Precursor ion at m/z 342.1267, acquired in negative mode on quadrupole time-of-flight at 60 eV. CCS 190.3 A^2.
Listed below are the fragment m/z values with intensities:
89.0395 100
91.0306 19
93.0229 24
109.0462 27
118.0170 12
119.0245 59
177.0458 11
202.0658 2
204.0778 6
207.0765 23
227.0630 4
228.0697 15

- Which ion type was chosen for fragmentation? [M-H]-
- Looking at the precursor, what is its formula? C18H17FN3O3-
- Assign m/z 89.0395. C7H5-
- Neutral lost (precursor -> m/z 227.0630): C5H9NO2
- Formula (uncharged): C18H18FN3O3
- double_bond_equivalents: 11
- Canonical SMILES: Cc1ccc(C(=O)Nc2ccc(C(=O)N3CCOCC3)cn2)cc1F
